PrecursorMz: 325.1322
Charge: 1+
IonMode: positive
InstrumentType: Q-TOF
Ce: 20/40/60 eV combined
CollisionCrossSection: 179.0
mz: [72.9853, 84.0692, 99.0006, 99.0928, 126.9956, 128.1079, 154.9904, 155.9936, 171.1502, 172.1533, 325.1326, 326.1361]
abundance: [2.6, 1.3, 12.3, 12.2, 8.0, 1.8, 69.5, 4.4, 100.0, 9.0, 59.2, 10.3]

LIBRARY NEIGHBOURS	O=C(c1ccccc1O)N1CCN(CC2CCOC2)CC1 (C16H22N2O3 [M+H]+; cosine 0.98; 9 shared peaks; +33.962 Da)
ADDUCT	[M+H]+
CANDIDATE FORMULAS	C17H16F4N2 (-0.1 ppm), C8H19F3N4O6 (-2.3 ppm), C16H21ClN2O3 (+2.6 ppm), C14H17F5N2O (-3.6 ppm), C16H21ClF4 (-5.8 ppm); 50 CHNOPSFCl formulas within 10 ppm
FORMULA	C16H21ClN2O3
PRECURSOR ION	C16H22ClN2O3+
SMILES	O=C(c1ccc(Cl)cc1O)N1CCN(CC2CCOC2)CC1
